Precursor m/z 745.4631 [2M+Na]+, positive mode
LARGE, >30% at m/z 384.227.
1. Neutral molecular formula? C20H31N3O3
2. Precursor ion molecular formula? C40H62N6NaO6+
3. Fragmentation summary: 384.227 C20H31N3NaO3+
4. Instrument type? Bruker timsTOF Pro 2
5. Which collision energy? 20/40/60 eV combined
6. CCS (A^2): 280.0
